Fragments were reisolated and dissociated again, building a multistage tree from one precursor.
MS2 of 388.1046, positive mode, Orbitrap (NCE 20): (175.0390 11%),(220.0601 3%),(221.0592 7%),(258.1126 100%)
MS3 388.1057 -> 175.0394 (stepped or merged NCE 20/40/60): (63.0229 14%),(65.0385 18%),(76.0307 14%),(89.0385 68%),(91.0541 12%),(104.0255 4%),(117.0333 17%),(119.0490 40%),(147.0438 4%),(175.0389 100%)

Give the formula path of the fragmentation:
C19H19ClN3O4+ -(C9H12ClN3O)-> C10H7O3+
ADDUCT: [M+H]+
FORMULA: C19H18ClN3O4
SMILES: COc1cccc2cc(C(=O)N3CCCC(Oc4ncc(Cl)cn4)C3)oc12
